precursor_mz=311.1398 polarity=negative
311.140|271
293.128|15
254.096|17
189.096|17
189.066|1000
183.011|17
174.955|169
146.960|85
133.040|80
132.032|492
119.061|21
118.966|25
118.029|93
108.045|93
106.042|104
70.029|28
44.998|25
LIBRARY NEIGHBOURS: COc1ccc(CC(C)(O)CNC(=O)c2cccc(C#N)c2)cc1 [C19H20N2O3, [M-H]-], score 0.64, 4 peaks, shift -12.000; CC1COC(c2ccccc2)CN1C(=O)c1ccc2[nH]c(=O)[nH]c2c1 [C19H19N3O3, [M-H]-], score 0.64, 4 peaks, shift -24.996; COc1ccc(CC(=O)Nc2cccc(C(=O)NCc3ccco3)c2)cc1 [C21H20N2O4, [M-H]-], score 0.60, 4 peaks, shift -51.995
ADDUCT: [M-H]-
FORMULA: C18H20N2O3
FRAGMENTS: 189.066 C10H9N2O2-; 133.040 C7H5N2O-; 132.032 C7H4N2O-; 118.029 C7H4NO-; 106.042 C7H6O-
GROUPS: alcohol, methoxy, benzene ring
SMILES: COc1ccc(CC(C)(O)CNc2nc3ccccc3o2)cc1
INSTRUMENT: Orbitrap ID-X
COLLISION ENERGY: stepped or merged NCE 20/30/60
